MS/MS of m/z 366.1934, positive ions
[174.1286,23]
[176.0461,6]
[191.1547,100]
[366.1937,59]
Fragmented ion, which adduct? [M+H]+
Calc. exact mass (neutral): 365.1852
Deduce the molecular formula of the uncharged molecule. C20H23N5O2
Main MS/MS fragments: 191.1547 C12H19N2+, 176.0461 C8H6N3O2+, 174.1286 C12H16N+
Structure, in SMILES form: CN(C)c1cccc(C2CCCN2C(=O)c2cnc3c(cnn3C)c2O)c1
Which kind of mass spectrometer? Bruker timsTOF Pro 2
Collision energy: 20 eV
CCS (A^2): 185.2
